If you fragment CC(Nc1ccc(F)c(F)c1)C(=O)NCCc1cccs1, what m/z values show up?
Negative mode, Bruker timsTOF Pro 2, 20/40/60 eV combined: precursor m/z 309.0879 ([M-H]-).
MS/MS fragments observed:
309.0896 12
199.0689 100
181.0582 12
154.0474 19
128.0321 32
113.0215 14
97.0122 10
